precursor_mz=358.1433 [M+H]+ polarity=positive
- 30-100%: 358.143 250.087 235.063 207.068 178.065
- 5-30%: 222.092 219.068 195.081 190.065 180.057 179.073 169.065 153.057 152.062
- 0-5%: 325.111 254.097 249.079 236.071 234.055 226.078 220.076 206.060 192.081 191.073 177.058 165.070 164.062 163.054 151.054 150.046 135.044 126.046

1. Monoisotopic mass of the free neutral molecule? 357.1365
2. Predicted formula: C23H19NO3
3. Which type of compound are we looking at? Benzene and substituted derivatives / Diphenylmethanes
4. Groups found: lactam, methoxy, benzene ring
5. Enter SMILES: COc1ccc(C(=C2C(=O)Nc3ccccc32)c2ccc(OC)cc2)cc1
6. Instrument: Orbitrap ID-X, MSn scans merged into one pseudo-MS2
7. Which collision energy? merged NCE 20/40/45/60
